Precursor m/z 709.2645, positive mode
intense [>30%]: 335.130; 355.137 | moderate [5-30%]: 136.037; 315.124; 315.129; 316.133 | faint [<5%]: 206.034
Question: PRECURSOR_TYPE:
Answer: [2M+H]+
Question: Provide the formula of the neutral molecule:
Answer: C16H17F3N4O2
Question: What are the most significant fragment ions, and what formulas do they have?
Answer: 355.137 C16H18F3N4O2+
Question: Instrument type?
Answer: Bruker timsTOF Pro 2
Question: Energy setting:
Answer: 20/40/60 eV combined
Question: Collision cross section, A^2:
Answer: 244.1
